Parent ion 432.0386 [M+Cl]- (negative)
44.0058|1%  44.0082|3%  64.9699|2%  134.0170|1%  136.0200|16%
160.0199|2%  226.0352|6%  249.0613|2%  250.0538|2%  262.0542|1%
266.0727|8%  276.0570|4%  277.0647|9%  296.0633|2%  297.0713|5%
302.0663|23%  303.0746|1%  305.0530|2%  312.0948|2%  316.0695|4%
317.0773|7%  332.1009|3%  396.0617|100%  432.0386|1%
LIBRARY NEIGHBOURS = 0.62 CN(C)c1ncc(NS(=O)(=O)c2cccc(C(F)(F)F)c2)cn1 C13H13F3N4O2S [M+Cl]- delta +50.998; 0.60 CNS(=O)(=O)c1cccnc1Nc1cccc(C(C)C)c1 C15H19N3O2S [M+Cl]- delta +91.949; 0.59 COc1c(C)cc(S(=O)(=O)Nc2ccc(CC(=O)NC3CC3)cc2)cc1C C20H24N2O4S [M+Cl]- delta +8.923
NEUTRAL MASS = 397.0708
FORMULA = C17H14F3N3O3S
NEUTRAL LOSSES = ClH (hydrogen chloride) to 396.0617
GROUPS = methoxy, sulfonamide, benzene ring, pyrazole, aryl fluoride
SMILES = COc1ccc(-c2cc(C(F)F)nn2-c2ccc(S(N)(=O)=O)cc2)cc1F
NAME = Deracoxib
INSTRUMENT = Orbitrap ID-X
COLLISION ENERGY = NCE 15/20/60 merged
